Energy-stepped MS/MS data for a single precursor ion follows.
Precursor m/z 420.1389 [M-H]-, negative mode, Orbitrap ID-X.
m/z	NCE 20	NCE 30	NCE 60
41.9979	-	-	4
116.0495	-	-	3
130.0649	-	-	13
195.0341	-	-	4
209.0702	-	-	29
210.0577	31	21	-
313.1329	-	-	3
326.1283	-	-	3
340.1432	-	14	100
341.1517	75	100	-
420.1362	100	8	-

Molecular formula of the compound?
C23H23N3O3S
Can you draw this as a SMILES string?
CS(=O)(=O)N1CCCc2cc(C(=O)Nc3ccc(Cc4ccncc4)cc3)ccc21
